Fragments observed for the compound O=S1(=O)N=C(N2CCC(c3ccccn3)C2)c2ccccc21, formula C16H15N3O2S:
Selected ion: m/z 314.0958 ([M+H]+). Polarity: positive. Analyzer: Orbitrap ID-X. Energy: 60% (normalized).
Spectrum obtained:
peaks = [(106.065,6),(117.057,78),(118.065,10),(120.080,14),(130.040,9),(130.065,16),(132.080,100)]
